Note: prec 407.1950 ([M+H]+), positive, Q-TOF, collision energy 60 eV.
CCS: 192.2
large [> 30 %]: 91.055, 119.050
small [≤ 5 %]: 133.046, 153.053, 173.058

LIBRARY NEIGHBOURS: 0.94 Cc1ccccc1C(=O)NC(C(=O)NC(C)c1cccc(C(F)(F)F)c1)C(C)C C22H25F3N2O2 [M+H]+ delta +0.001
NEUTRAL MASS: 406.1868
CANDIDATE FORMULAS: C13H27F4N6O2P (+2.0 ppm), C22H25F3N2O2 (+2.2 ppm), C24H26N2O4 (-3.8 ppm), C25H22N6 (-7.1 ppm), C20H27FN4O2S (+9.5 ppm); 119 CHNOPSFCl formulas within 10 ppm
FORMULA: C22H25F3N2O2
RDBE: 10
SMILES: Cc1ccccc1C(=O)NC(C(=O)NCCc1ccc(C(F)(F)F)cc1)C(C)C
